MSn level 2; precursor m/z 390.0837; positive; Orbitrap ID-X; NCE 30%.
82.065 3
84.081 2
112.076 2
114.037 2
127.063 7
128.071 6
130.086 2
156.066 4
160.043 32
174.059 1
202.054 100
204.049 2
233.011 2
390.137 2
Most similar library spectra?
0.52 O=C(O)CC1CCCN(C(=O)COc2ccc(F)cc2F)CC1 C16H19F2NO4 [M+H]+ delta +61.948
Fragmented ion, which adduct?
[M+H]+
Give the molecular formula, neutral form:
C14H14F3N5O3S
Fragment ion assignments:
156.066 C7H10NO3+; 128.071 C6H10NO2+
Can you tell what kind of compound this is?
Organoheterocyclic compounds / Triazolopyridazines
Substructures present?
carboxylic acid; amide; thioether; piperidine; trifluoromethyl
Please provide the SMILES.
C1CN(C(=O)CSc2ccc3nnc(C(F)(F)F)n3n2)CCC1C(=O)O
